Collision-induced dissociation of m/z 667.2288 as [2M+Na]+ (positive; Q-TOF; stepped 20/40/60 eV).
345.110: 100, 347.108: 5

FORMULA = C15H19ClN4O2
